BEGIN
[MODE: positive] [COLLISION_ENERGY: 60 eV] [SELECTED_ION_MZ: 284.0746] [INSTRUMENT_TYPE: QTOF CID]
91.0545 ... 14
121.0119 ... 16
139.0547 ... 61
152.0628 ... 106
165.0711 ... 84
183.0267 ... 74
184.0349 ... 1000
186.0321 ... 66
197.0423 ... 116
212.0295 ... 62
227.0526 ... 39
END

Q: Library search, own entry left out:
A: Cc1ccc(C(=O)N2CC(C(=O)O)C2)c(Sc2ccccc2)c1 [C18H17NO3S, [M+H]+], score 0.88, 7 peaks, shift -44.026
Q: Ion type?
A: [M+H-NH3]+
Q: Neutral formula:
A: C16H16N2O2S
Q: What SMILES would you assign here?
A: Cc1ccc(C(=O)NCC(N)=O)c(Sc2ccccc2)c1
